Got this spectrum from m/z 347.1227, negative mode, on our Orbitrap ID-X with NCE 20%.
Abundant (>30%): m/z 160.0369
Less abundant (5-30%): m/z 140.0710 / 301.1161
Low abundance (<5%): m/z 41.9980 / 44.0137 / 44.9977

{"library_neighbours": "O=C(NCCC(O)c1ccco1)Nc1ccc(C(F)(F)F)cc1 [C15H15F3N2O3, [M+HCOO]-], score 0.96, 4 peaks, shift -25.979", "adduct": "[M+HCOO]-", "formula": "C14H17F3N2O2", "precursor_ion": "C15H18F3N2O4-", "fragments": "301.1161 C14H16F3N2O2-, 44.0137 CH2NO-", "smiles": "O=C(NCCC(O)C1CC1)Nc1cccc(C(F)(F)F)c1"}
